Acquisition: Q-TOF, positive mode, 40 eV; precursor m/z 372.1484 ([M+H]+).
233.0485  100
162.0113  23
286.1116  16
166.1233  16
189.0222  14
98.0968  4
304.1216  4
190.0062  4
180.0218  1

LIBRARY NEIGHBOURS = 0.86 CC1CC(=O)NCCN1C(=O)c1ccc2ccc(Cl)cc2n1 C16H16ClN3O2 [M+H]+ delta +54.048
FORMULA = C20H22ClN3O2
FRAGMENTS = 286.1116 C16H17ClN3+; 233.0485 C12H10ClN2O+; 162.0113 C9H5ClN+
GROUPS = amide; benzene ring; pyridine; piperazine; aryl chloride
SMILES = CC1(C)CN(C(=O)C2CC2)CCN1C(=O)c1ccc2ccc(Cl)cc2n1
